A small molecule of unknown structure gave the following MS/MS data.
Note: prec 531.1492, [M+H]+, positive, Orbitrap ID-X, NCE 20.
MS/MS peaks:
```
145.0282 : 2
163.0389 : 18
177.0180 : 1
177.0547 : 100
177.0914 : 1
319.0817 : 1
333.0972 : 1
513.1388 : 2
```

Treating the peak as [M+H]+ leaves a neutral of 531.1492 - 1.0073 = 530.1419 Da.
297 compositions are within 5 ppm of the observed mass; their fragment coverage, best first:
C18H21F3N10O4S -0.2 ppm, 100%
C24H28F2O9S -0.5 ppm, 100%
C20H19FN10O7 -0.6 ppm, 100%
C21H27ClN4O10 +0.7 ppm, 100%
C26H26O12 -0.9 ppm, 100%
Candidate C26H26O12 preferred (-0.9 ppm, RDBE 14); candidates such as C24H28F2O9S achieve the same coverage only with more heteroatom kinds.
Going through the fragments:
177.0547 C10H9O3+, loss of C16H18O9; feruloyl acylium
163.0389 C9H7O3+, loss of C17H20O9; caffeoyl acylium
Interpreted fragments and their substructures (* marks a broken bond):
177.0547 *C(=O)C=Cc1ccc(O)c(OC)c1
163.0389 *C(=O)C=Cc1ccc(O)c(O)c1
The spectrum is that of 4-Caffeoyl-5-feruloylquinic acid, C26H26O12, SMILES COc1cc(C=CC(=O)OC2CC(O)(C(=O)O)CC(O)C2OC(=O)C=Cc2ccc(O)c(O)c2)ccc1O.
NP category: Shikimates and Phenylpropanoids; Phenylpropanoids (C6-C3)
